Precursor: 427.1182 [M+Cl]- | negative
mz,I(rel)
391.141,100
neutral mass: 392.1485
formula: C21H20N4O4
precursor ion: C21H20ClN4O4-
fragments: 391.141 C21H19N4O4-
smiles: CN1C(=O)COc2cc(NC(=O)CCCc3nc(=O)c4ccccc4[nH]3)ccc21
instrument: Orbitrap ID-X
collision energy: 15% (normalized)
